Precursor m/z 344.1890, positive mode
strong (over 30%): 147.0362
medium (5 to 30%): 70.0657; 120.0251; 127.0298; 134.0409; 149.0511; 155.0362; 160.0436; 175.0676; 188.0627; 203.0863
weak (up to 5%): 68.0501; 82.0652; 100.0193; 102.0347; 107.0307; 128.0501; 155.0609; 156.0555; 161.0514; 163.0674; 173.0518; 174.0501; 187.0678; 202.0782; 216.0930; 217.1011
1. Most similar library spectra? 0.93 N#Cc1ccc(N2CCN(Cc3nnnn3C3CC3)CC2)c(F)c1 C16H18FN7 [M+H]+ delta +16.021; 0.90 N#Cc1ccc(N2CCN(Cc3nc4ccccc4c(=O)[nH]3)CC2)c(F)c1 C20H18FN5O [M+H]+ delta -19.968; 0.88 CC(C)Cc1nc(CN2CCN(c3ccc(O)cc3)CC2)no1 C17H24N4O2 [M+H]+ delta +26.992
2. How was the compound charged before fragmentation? [M+H]+
3. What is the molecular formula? C18H22FN5O
4. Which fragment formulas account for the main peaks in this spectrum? 188.0627 C10H7FN3+; 175.0676 C10H8FN2+; 147.0362 C8H4FN2+; 120.0251 C7H3FN+; 70.0657 C4H8N+
5. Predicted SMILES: c1cc(C#N)cc(F)c1N1CCN(Cc2noc(CC(C)C)n2)CC1
6. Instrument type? Bruker timsTOF Pro 2
7. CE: 60 eV
8. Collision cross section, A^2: 193.2
